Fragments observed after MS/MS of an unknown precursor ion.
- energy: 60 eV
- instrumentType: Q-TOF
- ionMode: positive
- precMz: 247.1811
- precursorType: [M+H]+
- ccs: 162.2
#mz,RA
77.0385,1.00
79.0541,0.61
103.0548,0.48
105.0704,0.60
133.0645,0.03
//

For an [M+H]+ ion, the uncharged species has mass 247.1811 - 1.0073 = 246.1738 Da.
We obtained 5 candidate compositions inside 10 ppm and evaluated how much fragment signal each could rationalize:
C15H22N2O +2.5 ppm, 100%
C13H27O2P -4.2 ppm, 0%
C14H27ClO -5.0 ppm, 0%
C8H19FN8 +8.7 ppm, 24%
Fragments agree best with C15H22N2O, which has 6 rings plus double bonds and a +2.5 ppm error.
Formulas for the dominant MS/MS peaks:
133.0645 C9H9O+, loss of C6H14N2
105.0704 C8H9+, loss of C7H14N2O
103.0548 C8H7+, loss of C7H16N2O
79.0541 C6H7+, loss of C9H16N2O
77.0385 C6H5+, loss of C9H18N2O; phenyl
Substructures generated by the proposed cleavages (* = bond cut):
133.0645 *C(=O)c1cc(C)cc(C)c1
105.0704 *c1cc(C)cc(C)c1
103.0548 *c1cc(C)cc(C)c1
What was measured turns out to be Cc1cc(C)cc(C(=O)N2CCC(CN)CC2)c1, i.e. C15H22N2O.
